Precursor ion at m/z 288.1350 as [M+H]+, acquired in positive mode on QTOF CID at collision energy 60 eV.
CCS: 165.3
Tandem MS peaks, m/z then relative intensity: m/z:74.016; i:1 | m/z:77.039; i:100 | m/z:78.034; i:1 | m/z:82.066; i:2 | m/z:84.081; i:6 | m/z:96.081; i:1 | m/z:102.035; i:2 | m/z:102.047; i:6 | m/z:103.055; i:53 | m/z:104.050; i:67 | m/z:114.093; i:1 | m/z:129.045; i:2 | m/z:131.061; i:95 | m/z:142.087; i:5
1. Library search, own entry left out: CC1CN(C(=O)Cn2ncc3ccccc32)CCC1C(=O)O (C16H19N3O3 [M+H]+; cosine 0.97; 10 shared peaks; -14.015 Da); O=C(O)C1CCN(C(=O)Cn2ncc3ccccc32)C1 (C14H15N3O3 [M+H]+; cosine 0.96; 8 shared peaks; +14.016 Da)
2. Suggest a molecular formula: C15H17N3O3
3. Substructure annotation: carboxylic acid, amide, benzene ring, pyrrolidine, pyrazole
4. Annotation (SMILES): CC1(C(=O)O)CCN(C(=O)Cn2ncc3ccccc32)C1
